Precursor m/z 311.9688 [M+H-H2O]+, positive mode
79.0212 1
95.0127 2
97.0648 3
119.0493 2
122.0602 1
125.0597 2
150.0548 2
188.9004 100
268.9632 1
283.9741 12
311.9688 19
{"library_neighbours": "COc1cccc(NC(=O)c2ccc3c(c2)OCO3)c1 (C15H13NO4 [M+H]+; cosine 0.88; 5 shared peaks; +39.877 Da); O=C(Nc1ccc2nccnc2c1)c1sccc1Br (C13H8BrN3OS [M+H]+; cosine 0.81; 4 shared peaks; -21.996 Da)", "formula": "C12H12BrNO3S", "precursor_ion": "C12H11BrNO2S+", "rdbe": "7", "groups": "amide, alcohol, furan, thiophene, aryl bromide", "smiles": "CC(O)(CNC(=O)c1cc(Br)cs1)c1ccco1", "instrument": "Orbitrap ID-X", "collision_energy": "NCE 20"}
